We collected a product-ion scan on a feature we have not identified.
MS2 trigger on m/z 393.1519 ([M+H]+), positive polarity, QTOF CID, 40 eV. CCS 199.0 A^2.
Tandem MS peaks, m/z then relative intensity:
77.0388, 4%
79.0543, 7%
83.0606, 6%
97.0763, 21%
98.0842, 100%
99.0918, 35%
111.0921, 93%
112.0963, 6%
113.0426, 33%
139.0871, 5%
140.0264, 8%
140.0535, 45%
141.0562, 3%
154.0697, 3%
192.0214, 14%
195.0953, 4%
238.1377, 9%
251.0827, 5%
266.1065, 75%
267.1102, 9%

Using [M+H]+, the arithmetic 393.1519 - 1.0073 gives 392.1446 Da for M.
144 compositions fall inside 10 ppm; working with C19H25ClN4OS (+2.2 ppm; RDBE 9).
Fragment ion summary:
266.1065 C13H17ClN3O+, loss of C6H9NS
238.1377 C12H20N3S+, loss of C7H6ClNO
192.0214 C10H7ClNO+, loss of C9H19N3S
140.0535 C7H10NS+, loss of C12H16ClN3O
140.0264 C7H7ClN+, loss of C12H19N3OS
111.0921 C6H11N2+, loss of C13H15ClN2OS
99.0918 C5H11N2+, loss of C14H15ClN2OS
98.0842 C5H10N2+, loss of C14H16ClN2OS
97.0763 C5H9N2+, loss of C14H17ClN2OS
Fragment-to-structure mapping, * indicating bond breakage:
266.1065 *CN1CCN(CC(=O)Nc2ccccc2Cl)CC1
238.1377 *CN1CCN(Cc2ncc(C(C)C)s2)CC1
140.0535 *Cc1ncc(C(C)C)s1
111.0921 *CN1CCN(C*)CC1
Which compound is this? N-(2-chlorophenyl)-2-(4-{[5-(propan-2-yl)-1,3-thiazol-2-yl]methyl}piperazin-1-yl)acetamide, C19H25ClN4OS, SMILES CC(C)c1cnc(CN2CCN(CC(=O)Nc3ccccc3Cl)CC2)s1.
